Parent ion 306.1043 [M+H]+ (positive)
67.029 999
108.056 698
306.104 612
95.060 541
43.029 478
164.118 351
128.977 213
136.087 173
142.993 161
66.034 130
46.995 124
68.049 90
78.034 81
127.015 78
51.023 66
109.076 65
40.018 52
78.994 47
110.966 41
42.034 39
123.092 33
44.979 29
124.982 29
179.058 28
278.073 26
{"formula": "C11H20N3O3PS", "class": "Organic acids and derivatives > Organic thiophosphoric acids and derivatives > Thiophosphoric acid esters", "groups": "pyrimidine", "smiles": "CCN(CC)c1nc(C)cc(OP(=S)(OC)OC)n1", "name": "Pirimiphos-methyl", "instrument": "Orbitrap ID-X, MSn scans merged into one pseudo-MS2", "collision_energy": "stepped or merged NCE 20/40/45/60"}
